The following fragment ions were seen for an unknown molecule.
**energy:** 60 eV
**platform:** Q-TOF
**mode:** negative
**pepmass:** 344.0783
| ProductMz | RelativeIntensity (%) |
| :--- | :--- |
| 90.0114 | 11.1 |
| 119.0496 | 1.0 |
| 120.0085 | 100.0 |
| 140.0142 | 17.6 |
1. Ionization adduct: [M-H]-
2. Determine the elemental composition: C15H12FN5O4
3. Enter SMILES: O=C(NCCc1nnc(-c2ccco2)[nH]1)c1ccc([N+](=O)[O-])cc1F
4. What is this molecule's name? 2-fluoro-N-{2-[5-(furan-2-yl)-4H-1,2,4-triazol-3-yl]ethyl}-4-nitrobenzamide
